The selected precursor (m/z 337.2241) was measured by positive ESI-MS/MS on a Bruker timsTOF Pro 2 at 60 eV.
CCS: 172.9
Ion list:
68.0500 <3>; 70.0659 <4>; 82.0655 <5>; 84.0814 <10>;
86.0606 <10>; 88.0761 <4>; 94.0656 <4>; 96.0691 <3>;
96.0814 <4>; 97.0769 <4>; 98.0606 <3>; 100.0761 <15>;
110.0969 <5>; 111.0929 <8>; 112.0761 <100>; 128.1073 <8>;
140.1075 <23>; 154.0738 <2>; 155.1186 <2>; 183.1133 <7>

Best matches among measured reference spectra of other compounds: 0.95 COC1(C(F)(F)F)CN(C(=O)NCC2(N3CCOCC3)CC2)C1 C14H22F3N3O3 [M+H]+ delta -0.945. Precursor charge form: [M+H]+. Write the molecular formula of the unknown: C17H28N4O3. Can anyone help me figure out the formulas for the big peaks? 140.1075 C8H14NO+, 112.0761 C6H10NO+, 100.0761 C5H10NO+, 86.0606 C4H8NO+, 84.0814 C5H10N+. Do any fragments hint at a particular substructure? 100.0761 = methylene-morpholinium. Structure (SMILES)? O=C(NCC1CC(=O)N(C2CC2)C1)NCC1(N2CCOCC2)CC1.
